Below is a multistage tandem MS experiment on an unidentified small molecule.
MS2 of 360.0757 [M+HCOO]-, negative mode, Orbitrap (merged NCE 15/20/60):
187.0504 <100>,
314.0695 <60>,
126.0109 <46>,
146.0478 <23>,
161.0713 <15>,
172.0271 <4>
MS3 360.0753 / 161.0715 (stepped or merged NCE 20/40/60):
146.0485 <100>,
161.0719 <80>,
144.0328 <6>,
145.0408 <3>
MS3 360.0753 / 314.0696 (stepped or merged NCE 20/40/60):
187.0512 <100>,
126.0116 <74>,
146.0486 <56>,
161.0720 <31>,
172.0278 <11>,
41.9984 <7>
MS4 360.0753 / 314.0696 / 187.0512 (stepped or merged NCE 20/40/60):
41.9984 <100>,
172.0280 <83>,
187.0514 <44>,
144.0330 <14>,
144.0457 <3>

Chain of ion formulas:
C17H15ClN3O4-, minus C8H6ClNO3 gives C9H9N2O-
C17H15ClN3O4-, minus CH2O2 gives C16H13ClN3O2-, minus C6H6ClN gives C10H7N2O2-
- Which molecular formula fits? C16H14ClN3O2
- Write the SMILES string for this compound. CN1C(=O)Cc2cc(NC(=O)Nc3cccc(Cl)c3)ccc21
